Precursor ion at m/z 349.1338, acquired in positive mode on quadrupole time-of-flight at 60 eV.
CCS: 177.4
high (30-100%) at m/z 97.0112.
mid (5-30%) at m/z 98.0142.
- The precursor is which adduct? [M+H]+
- Formula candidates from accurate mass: C18H21ClF4 (-0.8 ppm), C16H20N4O3S (+2.6 ppm), C11H21ClN8OS (+5.1 ppm), C19H22FO3P (-7.3 ppm); 87 CHNOPSFCl formulas within 10 ppm
- Which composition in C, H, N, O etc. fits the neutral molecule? C16H20N4O3S
- Fragment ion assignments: 97.0112 C5H5S+
- Best-matching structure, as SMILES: O=C(O)CCC1CCCN(C(=O)c2cn(Cc3cccs3)nn2)C1
